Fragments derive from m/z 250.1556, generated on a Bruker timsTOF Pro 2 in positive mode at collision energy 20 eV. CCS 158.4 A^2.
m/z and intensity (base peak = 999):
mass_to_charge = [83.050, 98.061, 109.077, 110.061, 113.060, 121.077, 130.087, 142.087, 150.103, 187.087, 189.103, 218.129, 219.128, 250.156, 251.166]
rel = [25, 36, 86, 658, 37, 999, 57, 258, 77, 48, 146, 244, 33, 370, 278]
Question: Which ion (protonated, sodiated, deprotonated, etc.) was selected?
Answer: [M+H]+
Question: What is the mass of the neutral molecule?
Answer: 249.1477
Question: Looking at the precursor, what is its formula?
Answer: C13H20N3O2+
Question: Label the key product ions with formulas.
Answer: 142.087 C7H12NO2+, 121.077 C7H9N2+, 110.061 C6H8NO+
Question: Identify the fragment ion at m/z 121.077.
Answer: C7H9N2+
Question: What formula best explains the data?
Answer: C13H19N3O2
Question: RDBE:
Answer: 6
Question: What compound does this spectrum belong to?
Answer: 3-(methoxymethyl)-N-(6-methylpyridin-2-yl)pyrrolidine-3-carboxamide
Question: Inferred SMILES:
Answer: c1(C)cccc(NC(=O)C2(COC)CCNC2)n1
